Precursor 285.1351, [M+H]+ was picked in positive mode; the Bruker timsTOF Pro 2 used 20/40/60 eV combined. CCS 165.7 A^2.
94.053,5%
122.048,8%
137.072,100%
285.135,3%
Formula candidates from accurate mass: C15H16N4O2 (+1.8 ppm), C11H21FO7 (+2.4 ppm), C12H20ClF3N2 (+3.9 ppm); 24 CHNOPSFCl formulas within 10 ppm. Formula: C15H16N4O2. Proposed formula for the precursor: C15H17N4O2+. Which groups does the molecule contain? amide; lactam; benzene ring; pyrazole. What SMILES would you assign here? CC(C)c1cc(C(=O)N2CC(=O)Nc3ccccc32)n[nH]1.
